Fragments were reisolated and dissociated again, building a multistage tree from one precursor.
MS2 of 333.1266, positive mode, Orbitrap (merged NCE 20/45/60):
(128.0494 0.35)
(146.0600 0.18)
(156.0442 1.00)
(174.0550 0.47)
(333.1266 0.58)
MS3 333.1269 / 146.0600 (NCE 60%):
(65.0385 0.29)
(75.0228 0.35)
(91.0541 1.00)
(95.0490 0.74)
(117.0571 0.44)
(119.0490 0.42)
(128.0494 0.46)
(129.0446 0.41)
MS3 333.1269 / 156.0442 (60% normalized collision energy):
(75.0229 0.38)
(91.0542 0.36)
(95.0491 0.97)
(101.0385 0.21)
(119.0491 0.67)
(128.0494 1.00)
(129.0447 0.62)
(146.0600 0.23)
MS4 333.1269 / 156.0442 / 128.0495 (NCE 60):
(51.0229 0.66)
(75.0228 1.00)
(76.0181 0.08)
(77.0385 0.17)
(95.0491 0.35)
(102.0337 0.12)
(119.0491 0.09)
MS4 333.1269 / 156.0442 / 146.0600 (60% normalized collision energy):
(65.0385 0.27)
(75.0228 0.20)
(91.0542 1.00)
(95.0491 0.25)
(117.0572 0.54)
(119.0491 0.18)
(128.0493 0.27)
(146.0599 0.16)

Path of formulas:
C17H21N2O3S+, minus C7H15NO2S gives C10H6NO+, minus CO gives C9H6N+
1. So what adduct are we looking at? [M+H]+
2. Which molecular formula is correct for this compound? C17H20N2O3S
3. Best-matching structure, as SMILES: CS(=O)(=O)C1CCCN(C(=O)c2cccc3cccnc23)CC1
